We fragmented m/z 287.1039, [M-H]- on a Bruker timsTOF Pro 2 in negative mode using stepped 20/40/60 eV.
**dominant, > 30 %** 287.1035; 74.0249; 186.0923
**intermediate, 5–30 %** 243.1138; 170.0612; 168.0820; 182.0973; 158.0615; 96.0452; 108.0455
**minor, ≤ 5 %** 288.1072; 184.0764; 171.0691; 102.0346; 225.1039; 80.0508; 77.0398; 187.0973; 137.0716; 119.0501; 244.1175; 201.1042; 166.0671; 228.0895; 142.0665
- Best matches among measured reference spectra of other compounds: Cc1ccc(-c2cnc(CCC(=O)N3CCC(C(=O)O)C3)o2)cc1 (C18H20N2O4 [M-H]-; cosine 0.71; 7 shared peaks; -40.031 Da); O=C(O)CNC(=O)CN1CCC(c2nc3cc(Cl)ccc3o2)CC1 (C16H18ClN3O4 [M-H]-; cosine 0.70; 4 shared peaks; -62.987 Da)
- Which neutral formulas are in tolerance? C15H16N2O4 (+0.6 ppm), C12H17FN2O5 (-3.4 ppm), C18H15F3 (-4.9 ppm), C15H19ClF2O (+6.7 ppm), C8H21FN4O2S2 (+7.6 ppm); 38 CHNOPSFCl formulas within 10 ppm
- So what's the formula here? C15H16N2O4
- Fragmentation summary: 243.1138 C14H15N2O2-; 186.0923 C12H12NO-; 74.0249 C2H4NO2-
- Neutral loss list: CO2 (carbon dioxide) to 243.1138
- Give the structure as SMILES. Cc1nc(CCC(=O)NCC(=O)O)oc1-c1ccccc1
- What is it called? 2-[3-(4-methyl-5-phenyl-1,3-oxazol-2-yl)propanamido]acetic acid
